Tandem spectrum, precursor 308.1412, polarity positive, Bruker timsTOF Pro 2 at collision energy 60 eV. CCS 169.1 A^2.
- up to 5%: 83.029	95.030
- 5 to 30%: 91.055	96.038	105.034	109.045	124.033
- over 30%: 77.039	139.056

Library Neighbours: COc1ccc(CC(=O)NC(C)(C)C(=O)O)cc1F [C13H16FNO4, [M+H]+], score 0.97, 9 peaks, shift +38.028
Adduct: [M+H]+
Formula: C15H18FN3O3
Fragments: 139.056 C8H8FO+, 109.045 C7H6F+, 96.038 C6H5F+, 95.030 C6H4F+, 77.039 C6H5+
Groups: alcohol, methoxy, tertiary amine, benzene ring, pyrrolidine, aryl fluoride
Smiles: COc1ccc(CN2CC(O)CC2c2nc(C)no2)cc1F
